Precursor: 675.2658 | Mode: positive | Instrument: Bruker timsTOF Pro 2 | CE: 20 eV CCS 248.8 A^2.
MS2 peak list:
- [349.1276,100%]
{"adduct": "[2M+Na]+", "formula": "C17H18N4O3"}
